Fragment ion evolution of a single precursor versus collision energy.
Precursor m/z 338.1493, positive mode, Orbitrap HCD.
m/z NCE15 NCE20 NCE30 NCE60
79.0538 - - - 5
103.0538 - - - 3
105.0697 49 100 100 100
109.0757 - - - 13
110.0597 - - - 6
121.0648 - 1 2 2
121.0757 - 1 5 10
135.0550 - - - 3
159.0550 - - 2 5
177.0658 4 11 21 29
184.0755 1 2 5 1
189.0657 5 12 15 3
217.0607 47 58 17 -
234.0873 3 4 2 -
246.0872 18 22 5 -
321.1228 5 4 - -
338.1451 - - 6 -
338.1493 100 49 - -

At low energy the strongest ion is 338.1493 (C19H20N3O3+), but at high energy 105.0697 (C8H9+) outgrows it.
Q: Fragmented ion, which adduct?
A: [M+H]+
Q: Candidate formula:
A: C19H19N3O3
Q: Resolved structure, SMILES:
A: Cc1cccn2c(=O)cc(OCC(=O)NCc3ccc(C)cc3)nc12
